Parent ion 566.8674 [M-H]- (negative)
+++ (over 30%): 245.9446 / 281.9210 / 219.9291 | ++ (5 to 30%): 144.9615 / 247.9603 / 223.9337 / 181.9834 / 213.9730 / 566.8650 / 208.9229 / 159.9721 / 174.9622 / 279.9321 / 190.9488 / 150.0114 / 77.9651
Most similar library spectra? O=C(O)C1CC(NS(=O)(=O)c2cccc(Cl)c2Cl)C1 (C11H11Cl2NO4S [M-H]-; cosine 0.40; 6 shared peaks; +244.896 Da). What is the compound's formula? C16H16Cl4N2O4S4. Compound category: Benzenoids > Benzene and substituted derivatives > Benzenesulfonamides. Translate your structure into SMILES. c1cc(Cl)cc(S(=O)(=O)NCCSSCCNS(=O)(=O)c2cc(Cl)ccc2Cl)c1Cl. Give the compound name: KC7f2. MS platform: Orbitrap ID-X, MSn scans merged into one pseudo-MS2. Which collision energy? merged NCE 15/20/40/60.
